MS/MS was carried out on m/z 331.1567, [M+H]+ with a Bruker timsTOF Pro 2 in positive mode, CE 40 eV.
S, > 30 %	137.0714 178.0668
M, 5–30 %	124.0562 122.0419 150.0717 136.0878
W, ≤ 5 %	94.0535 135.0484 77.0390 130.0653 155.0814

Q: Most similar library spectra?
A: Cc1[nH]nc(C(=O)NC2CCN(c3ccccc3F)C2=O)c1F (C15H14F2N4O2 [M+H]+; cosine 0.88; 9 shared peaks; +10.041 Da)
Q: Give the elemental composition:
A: C17H19FN4O2
Q: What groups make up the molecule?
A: amide; lactam; benzene ring; pyrazole; aryl fluoride
Q: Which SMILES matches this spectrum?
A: CC(C)c1cc(C(=O)NC2CCN(c3ccccc3F)C2=O)n[nH]1
